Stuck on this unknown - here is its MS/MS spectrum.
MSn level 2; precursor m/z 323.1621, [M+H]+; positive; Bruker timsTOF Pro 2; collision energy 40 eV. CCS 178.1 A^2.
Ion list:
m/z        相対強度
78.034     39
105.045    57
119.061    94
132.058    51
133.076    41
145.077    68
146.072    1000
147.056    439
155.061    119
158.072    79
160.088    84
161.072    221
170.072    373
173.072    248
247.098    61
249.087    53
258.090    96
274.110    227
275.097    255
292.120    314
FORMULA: C17H18N6O
GROUPS: amide; aniline nitrogen; nitrile; pyridine; piperazine
SMILES: CNC(=O)c1cccnc1N1CCN(c2ncccc2C#N)CC1
